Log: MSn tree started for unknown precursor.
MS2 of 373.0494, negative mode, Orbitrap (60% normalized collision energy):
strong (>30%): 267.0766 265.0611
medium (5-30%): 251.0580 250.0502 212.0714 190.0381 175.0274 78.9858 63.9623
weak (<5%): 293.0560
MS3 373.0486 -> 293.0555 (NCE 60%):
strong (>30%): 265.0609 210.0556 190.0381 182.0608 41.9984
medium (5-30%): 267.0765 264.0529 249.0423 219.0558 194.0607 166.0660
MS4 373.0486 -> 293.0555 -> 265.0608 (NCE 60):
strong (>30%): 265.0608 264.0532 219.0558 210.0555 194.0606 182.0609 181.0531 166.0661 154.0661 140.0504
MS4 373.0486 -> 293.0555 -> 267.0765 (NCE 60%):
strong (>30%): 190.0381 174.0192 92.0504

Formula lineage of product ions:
C17H13N2O6S- -(CH4O2S)-> C16H9N2O4- -(CO)-> C15H9N2O3-
{"adduct": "[M-H]-", "formula": "C17H14N2O6S", "class": "Benzopyrans / 1-benzopyrans", "smiles": "CS(=O)(=O)Nc1cc2occ(NC=O)c(=O)c2cc1Oc1ccccc1", "name": "Iguratimod"}
